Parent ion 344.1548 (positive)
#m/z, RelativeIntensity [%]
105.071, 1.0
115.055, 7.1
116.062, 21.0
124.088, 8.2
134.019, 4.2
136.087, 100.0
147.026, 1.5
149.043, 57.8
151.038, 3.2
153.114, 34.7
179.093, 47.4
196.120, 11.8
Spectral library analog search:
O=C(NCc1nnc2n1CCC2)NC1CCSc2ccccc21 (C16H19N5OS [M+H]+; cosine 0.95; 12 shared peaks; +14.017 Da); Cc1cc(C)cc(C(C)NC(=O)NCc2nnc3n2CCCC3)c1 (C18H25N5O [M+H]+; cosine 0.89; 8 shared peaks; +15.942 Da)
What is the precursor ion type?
[M+H]+
Formula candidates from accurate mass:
C13H24ClF2N3O3 (+0.3 ppm), C11H20F3N5O4 (+2.3 ppm), C17H21N5OS (+2.5 ppm), C9H25N7O3S2 (+4.4 ppm), C17H18FN5O2 (+8.9 ppm); 49 CHNOPSFCl formulas within 10 ppm
Assigned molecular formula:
C17H21N5OS
Main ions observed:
179.093 C8H11N4O+; 149.043 C9H9S+; 136.087 C7H10N3+
Output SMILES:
O=C(NCc1nnc2n1CCCC2)NC1CCSc2ccccc21
Which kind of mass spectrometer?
Bruker timsTOF Pro 2
Which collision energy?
40 eV
Collision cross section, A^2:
182.3
